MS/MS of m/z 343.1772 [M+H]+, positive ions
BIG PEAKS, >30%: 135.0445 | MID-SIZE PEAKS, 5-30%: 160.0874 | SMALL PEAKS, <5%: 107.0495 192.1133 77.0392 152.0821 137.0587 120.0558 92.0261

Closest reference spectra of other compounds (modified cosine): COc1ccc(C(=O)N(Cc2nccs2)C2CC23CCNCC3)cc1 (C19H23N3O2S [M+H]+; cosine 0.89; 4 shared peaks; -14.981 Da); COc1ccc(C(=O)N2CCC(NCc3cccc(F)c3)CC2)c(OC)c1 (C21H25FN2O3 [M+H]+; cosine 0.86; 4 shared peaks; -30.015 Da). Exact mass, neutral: 342.1692. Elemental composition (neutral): C18H22N4O3. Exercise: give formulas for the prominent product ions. 160.0874 C9H10N3+; 135.0445 C8H7O2+; 107.0495 C7H7O+. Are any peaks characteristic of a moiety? 135.0445 = methylenedioxybenzyl or methoxybenzoyl; 77.0392 = phenyl. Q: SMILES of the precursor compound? COc1ccc(C(=O)NCC2CC(OC)CN2c2ccncn2)cc1. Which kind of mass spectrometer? Bruker timsTOF Pro 2. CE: 40 eV. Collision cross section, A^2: 188.4.
